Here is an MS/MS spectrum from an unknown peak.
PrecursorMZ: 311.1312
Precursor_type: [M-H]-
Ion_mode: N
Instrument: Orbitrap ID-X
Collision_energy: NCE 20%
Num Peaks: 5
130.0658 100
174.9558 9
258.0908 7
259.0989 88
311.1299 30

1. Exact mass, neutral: 312.1386
2. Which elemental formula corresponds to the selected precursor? C17H16FN4O-
3. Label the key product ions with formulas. 259.0989 C16H11N4-, 258.0908 C16H10N4-, 130.0658 C9H8N-
4. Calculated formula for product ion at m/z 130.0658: C9H8N-
5. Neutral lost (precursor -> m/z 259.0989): CH5FO
6. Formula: C17H17FN4O
7. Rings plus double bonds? 11
8. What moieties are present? methoxy; benzene ring; pyridine; pyrimidine; aryl fluoride
9. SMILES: COC(C)(CNc1ncnc2ncccc12)c1ccccc1F
